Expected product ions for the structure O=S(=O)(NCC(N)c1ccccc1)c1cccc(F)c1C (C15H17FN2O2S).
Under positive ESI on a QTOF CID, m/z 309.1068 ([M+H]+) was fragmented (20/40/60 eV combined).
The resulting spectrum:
m=83.030 h=178, m=89.039 h=22, m=91.055 h=73, m=109.045 h=999, m=117.058 h=20, m=118.066 h=201, m=119.073 h=222, m=134.061 h=22, m=137.052 h=29, m=173.007 h=250, m=292.081 h=688
CCS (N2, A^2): 172.7
